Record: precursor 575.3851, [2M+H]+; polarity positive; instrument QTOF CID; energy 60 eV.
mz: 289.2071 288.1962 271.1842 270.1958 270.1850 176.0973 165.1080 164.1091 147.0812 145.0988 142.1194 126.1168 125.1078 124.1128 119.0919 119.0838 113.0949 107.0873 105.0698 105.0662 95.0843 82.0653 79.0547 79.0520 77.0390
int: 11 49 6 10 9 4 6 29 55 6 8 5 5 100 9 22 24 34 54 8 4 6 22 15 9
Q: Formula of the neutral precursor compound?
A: C18H25NO2
Q: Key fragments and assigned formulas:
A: 288.1962 C18H26NO2+, 147.0812 C10H11O+, 124.1128 C8H14N+, 107.0873 C8H11+, 105.0698 C8H9+
Q: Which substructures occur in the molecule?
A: amide, alcohol, benzene ring, pyrrolidine
Q: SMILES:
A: Cc1ccc(CCC(=O)N2CCC(O)C23CCCC3)cc1
Q: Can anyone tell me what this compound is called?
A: 1-{4-hydroxy-1-azaspiro[4.4]nonan-1-yl}-3-(4-methylphenyl)propan-1-one
